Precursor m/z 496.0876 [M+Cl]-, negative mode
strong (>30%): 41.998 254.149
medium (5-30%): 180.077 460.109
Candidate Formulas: C22H21ClF5NO2 (+0.2 ppm), C19H25ClFN3O5S (-1.2 ppm), C19H22ClF2N3O6 (+3.6 ppm), C20H21ClFN7OS (-4.1 ppm), C21H13F2N9O2 (+4.7 ppm); 159 CHNOPSFCl formulas within 5 ppm
Formula: C19H25ClFN3O5S
Fragments: 180.077 C8H10N3O2-, 41.998 CNO-
Diagnostic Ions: 41.998 = cyanate
Class: Halobenzenes
Smiles: CCC(C)C(NC(=O)OC(C)(C)C)c1nnc(S(=O)(=O)Cc2c(F)cccc2Cl)o1
Instrument: Orbitrap ID-X, MSn scans merged into one pseudo-MS2
Collision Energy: NCE 15/20/40/60 merged
